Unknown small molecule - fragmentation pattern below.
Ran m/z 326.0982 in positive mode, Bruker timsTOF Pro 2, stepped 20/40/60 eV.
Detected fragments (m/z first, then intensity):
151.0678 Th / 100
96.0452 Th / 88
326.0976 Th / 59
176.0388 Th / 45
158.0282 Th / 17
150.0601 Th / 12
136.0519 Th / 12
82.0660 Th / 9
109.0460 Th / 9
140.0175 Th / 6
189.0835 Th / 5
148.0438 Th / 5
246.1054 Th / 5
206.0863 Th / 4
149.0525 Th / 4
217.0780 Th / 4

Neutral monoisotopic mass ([M+H]+): 326.0982 - 1.0073 = 325.0909 Da
Mass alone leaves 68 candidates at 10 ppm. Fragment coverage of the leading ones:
C9H11F4N7O2 -0.3 ppm, 100%
C12H10F3N7O +3.2 ppm, 100%
C14H16FN3O3S +3.9 ppm, 100%
C14H16FN3O3S or C9H11F4N7O2? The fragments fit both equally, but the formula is C14H16FN3O3S (+3.9 ppm, RDBE 8).
With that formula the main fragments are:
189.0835 C11H10FN2+, loss of C3H7NO3S
151.0678 C8H8FN2+, loss of C6H9NO3S
150.0601 C5H12NO2S+, loss of C9H5FN2O
109.0460 C7H6F+, loss of C7H11N3O3S; fluorobenzyl
82.0660 C5H8N+, loss of C9H9FN2O3S
Structure: Cc1ccc(-c2noc(CC3CNCCS3(=O)=O)n2)c(F)c1 (C14H16FN3O3S).
